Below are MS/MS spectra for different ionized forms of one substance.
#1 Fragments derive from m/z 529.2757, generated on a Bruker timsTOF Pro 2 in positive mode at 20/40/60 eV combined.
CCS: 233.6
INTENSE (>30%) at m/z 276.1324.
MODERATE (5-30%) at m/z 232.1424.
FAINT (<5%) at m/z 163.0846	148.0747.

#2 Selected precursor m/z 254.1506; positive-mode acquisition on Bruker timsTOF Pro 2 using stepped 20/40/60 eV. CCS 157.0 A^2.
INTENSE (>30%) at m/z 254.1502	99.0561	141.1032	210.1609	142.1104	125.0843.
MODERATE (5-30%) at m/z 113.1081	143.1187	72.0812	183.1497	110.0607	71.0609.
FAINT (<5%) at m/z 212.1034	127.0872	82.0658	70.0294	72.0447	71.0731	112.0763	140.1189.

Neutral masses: 253.1432 from 529.2757 as [2M+Na]+; 253.1433 from 254.1506 as [M+H]+.
formula: C12H19N3O3
fragments: from the [M+H]+ precursor, 210.1609 C11H20N3O+; 142.1104 C7H14N2O+; 141.1032 C7H13N2O+; 125.0843 C7H11NO+; 99.0561 C4H7N2O+
smiles: CCCc1nn(C2CCN(C(C)C)C2=O)c(=O)o1
